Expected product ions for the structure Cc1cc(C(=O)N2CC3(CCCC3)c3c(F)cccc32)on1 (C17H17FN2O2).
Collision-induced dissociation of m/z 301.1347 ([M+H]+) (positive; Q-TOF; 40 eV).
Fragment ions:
79.0542 <19> "C6H7+" / 81.0699 <33> "C6H9+" / 82.0287 <100> "C4H4NO+" / 109.0448 <6> "C7H6F+" / 110.0241 <49> "C5H4NO2+" / 124.0559 <13> "C7H7FN+" / 136.0564 <12> "C8H7FN+" / 138.0358 <5> "C7H5FNO+" / 146.0406 <27> "C9H5FN+" / 148.0563 <42> "C9H7FN+" / 150.0355 <63> "C8H5FNO+" / 152.0514 <7> "C8H7FNO+" / 162.0690 <17> / 164.0511 <12> "C9H7FNO+" / 174.0723 <5> "C11H9FN+" / 176.0511 <8> "C10H7FNO+" / 177.0828 <6> "C10H10FN2+" / 190.1026 <7> "C12H13FN+" / 221.0724 <8> "C11H10FN2O2+" / 233.0723 <8> "C12H10FN2O2+"
